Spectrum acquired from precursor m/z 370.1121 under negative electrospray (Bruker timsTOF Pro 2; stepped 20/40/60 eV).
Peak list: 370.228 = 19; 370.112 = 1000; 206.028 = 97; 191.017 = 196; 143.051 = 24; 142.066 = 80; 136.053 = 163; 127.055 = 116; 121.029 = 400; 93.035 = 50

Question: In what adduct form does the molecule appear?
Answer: [M-H]-
Question: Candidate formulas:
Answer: C20H21NO4S (+0.7 ppm), C13H15F6N5O (+3.5 ppm), C13H18FN7O3S (+4.8 ppm); 100 CHNOPSFCl formulas within 10 ppm
Question: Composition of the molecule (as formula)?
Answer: C20H21NO4S
Question: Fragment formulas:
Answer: 206.028 C10H8NO2S-, 191.017 C10H7O2S-, 136.053 C8H8O2-, 127.055 C10H7-, 121.029 C7H5O2-
Question: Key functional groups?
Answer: methoxy, sulfonamide, benzene ring
Question: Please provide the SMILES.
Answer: COc1ccc(CCNS(=O)(=O)c2ccc3ccccc3c2)cc1OC
